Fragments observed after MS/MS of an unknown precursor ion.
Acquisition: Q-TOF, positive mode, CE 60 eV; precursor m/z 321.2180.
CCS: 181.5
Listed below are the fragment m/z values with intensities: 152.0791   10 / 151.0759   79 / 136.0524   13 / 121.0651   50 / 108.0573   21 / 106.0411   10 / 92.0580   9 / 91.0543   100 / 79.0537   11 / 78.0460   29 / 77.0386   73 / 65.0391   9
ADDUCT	[M+H]+
FORMULA	C18H28N2O3
SMILES	COc1cc(CN2CCC(NC(=O)C(C)(C)C)C2)cc(OC)c1
